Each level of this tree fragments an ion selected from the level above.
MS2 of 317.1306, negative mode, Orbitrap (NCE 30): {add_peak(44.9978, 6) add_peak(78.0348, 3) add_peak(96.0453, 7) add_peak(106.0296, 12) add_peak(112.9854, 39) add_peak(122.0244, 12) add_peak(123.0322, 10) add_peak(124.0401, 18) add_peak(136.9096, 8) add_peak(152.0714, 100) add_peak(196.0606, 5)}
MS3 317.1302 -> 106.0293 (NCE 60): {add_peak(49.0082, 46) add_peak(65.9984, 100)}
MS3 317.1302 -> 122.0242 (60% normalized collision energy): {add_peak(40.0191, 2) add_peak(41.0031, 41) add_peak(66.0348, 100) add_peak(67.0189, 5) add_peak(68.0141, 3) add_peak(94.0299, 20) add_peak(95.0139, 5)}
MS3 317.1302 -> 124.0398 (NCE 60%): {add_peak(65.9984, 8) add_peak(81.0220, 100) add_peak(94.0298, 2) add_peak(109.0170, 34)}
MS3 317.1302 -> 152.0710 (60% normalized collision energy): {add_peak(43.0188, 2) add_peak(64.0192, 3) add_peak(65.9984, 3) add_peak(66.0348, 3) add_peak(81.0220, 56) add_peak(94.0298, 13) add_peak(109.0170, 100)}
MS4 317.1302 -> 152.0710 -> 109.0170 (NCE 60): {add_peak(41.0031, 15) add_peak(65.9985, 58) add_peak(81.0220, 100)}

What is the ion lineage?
C17H18FN2O3- -(C11H14FNO2)-> C6H4NO-
C17H18FN2O3- -(C11H14FNO)-> C6H4NO2-
C17H18FN2O3- -(C11H12FNO)-> C6H6NO2-
C17H18FN2O3- -(C9H8FNO)-> C8H10NO2- -(C3H7)-> C5H3NO2-
Q: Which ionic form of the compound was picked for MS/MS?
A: [M-H]-
Q: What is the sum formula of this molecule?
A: C17H19FN2O3
Q: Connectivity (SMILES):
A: CCOc1cn(C)c(C(=O)NCCc2ccc(F)cc2)cc1=O
